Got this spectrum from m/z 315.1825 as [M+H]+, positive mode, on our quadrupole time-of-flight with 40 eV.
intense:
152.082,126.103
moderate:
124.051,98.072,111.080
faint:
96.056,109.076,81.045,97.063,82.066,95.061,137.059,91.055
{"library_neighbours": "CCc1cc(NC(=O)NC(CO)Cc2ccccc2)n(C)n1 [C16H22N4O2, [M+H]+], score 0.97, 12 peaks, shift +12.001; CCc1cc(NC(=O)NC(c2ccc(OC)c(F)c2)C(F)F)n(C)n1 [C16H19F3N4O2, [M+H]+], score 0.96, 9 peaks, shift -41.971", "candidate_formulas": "C8H24FN8O2P (+2.7 ppm), C17H22N4O2 (+3.0 ppm), C9H26N6O4S (+5.1 ppm), C12H22F4N4O (+7.2 ppm); 28 CHNOPSFCl formulas within 10 ppm", "formula": "C17H22N4O2", "fragments": "152.082 C7H10N3O+, 126.103 C6H12N3+, 124.051 C5H6N3O+", "smiles": "c1cccc(C2OCCC2NC(=O)Nc2cc(CC)nn2C)c1", "name": "3-(3-ethyl-1-methyl-1H-pyrazol-5-yl)-1-(2-phenyloxolan-3-yl)urea"}
